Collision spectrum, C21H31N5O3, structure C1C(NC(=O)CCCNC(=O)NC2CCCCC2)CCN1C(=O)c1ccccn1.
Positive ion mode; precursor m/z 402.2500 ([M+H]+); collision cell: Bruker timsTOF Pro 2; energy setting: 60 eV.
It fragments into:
strong (>30%): 78.0339 106.0291
medium (5-30%): 70.0653 86.0603 135.0558 146.0715 175.0874 192.1139
weak (<5%): 68.0495 69.0338 83.0857 123.0557 145.0765 157.0769 163.0869
Ion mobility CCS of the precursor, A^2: 197.4
